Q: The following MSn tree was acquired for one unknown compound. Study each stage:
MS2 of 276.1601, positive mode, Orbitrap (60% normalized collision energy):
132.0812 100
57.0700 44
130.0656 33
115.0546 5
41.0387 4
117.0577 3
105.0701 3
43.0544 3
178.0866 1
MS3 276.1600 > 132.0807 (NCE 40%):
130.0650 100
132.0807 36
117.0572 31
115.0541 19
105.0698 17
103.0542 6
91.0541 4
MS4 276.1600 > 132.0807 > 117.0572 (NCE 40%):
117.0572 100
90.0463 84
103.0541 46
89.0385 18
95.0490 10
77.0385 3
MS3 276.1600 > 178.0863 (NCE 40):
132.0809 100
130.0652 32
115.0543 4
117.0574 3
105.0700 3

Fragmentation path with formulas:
C16H22NO3+ -(C7H12O3)-> C9H10N+ -(CH3)-> C8H7N+
C16H22NO3+ -(C6H10O)-> C10H12NO2+
Adduct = [M+H]+
Formula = C16H21NO3
Smiles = CC(C)(C)CC(=O)N1Cc2ccccc2CC1C(=O)O
